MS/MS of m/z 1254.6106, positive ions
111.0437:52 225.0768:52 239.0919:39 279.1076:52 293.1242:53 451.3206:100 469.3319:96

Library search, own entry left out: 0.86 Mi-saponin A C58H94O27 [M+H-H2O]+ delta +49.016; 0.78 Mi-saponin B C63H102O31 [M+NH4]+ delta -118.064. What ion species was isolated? [M+NH4]+. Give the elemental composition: C58H92O28. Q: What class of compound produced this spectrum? Lipids and lipid-like molecules > Prenol lipids > Terpene glycosides. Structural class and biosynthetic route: Terpenoids / Triterpenoids / Oleanane triterpenoids. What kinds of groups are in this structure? carboxylic acid, ester, alcohol, glycoside. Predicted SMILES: CC1OC(OC2C(O)COC(OC3C(C)OC(OC4C(OC(=O)C56CCC(C)(C)CC5C5=CCC7C8(C)CC(O)C(OC9OC(C(=O)O)C(O)C(O)C9O)C(C)(CO)C8C(O)CC7(C)C5(C)CC6)OCC(O)C4O)C(O)C3O)C2O)C(O)C(O)C1O. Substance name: Butyroside C. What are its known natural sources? Mimusops laurifolia, Mimusops elengi. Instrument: Orbitrap ID-X. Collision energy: NCE 20.
